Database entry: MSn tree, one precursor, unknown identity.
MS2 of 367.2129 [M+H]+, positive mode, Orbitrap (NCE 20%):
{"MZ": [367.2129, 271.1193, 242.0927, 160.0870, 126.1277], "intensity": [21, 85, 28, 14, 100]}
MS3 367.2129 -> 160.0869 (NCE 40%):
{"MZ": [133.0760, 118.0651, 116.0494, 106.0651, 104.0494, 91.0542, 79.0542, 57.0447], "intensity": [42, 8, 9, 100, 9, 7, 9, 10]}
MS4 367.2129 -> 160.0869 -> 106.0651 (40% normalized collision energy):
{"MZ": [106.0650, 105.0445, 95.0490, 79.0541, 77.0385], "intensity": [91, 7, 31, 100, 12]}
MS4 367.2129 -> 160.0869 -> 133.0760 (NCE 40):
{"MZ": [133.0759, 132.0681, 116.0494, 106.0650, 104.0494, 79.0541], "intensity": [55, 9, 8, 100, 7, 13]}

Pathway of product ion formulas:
C21H27N4O2+ -(C12H17NO2)-> C9H10N3+ -(C2H2N2)-> C7H8N+
C21H27N4O2+ -(C12H17NO2)-> C9H10N3+ -(CHN)-> C8H9N2+
State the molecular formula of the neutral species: C21H26N4O2. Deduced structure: CC1CCC(N2CC(C(=O)Nc3cn[nH]c3-c3ccccc3)CC2=O)CC1.
